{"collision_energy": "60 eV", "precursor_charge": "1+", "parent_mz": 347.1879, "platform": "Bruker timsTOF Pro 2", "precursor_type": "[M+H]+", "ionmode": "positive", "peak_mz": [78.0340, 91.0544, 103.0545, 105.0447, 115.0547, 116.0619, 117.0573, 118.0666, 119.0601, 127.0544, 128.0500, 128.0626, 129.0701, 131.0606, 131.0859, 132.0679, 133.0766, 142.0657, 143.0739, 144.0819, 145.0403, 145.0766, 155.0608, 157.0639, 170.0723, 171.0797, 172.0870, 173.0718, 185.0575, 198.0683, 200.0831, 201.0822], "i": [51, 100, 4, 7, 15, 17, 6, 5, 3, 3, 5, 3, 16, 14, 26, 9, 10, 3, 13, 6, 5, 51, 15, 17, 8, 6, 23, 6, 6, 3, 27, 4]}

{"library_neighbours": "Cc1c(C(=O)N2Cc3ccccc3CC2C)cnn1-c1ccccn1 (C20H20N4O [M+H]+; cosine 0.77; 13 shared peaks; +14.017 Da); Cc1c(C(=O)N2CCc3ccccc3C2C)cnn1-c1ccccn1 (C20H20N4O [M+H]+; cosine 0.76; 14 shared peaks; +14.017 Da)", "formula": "C21H22N4O", "fragments": "200.0831 C11H10N3O+; 172.0870 C10H10N3+; 131.0859 C10H11+; 91.0544 C7H7+; 78.0340 C5H4N+", "groups": "amide, benzene ring, pyridine, pyrrolidine, pyrazole", "smiles": "N1(C(=O)c2cnn(-c3ccccn3)c2CC)CCC(c2ccccc2)C1"}
